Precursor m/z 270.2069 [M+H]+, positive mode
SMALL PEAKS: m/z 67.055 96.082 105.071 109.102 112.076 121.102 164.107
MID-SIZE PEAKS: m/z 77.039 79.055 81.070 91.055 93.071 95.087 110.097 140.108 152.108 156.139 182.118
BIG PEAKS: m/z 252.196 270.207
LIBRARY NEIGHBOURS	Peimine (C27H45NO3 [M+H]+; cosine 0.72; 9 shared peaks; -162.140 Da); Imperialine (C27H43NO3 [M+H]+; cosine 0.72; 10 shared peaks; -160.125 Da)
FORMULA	C15H27NO3
PRECURSOR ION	C15H28NO3+
NEUTRAL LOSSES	H2O (water) to 252.196
SMILES	CC(C)C(O)CC(=O)N1CCC2(CCOCC2)CC1
INSTRUMENT	Bruker timsTOF Pro 2
COLLISION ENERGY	20/40/60 eV combined
CCS	166.9
